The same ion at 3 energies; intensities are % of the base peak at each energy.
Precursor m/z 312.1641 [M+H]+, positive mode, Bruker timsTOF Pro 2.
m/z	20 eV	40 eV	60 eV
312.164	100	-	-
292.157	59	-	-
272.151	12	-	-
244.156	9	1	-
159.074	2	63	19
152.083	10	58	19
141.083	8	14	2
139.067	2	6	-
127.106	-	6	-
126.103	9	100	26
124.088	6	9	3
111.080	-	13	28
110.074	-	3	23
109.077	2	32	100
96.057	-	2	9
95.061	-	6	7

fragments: 292.157 C14H19FN5O+; 272.151 C14H18N5O+; 159.074 C7H9F2N2+; 152.083 C7H10N3O+; 126.103 C6H12N3+
formula: C14H19F2N5O
smiles: Cc1nn(C)c(NC(=O)Cc2c(C)nn(C(F)F)c2C)c1C
